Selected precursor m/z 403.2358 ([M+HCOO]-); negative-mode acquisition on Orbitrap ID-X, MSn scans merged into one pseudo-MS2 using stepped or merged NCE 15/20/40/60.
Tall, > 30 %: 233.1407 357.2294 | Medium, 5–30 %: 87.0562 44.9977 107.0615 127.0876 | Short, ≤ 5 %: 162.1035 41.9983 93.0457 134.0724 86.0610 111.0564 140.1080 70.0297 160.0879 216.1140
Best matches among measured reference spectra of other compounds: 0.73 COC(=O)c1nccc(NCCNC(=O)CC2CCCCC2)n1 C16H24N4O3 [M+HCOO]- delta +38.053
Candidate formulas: C20H30N4O2 (+2.0 ppm), C10H28F2N10O2 (+3.1 ppm), C20H38OS2 (+3.3 ppm), C17H34ClF3N2 (+3.7 ppm); 14 CHNOPSFCl formulas within 5 ppm
Which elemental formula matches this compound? C20H30N4O2
Molecular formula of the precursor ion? C21H31N4O4-
Major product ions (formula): 357.2294 C20H29N4O2-; 233.1407 C12H17N4O-; 87.0562 C3H7N2O-
Which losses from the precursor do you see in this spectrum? CH2O2 (formic acid from the adduct) to 357.2294
Marker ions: 41.9983 = cyanate
What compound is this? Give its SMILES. c1cccc(N2CCC(NC(=O)C(C)NC(=O)CC3CCCCC3)C2)n1
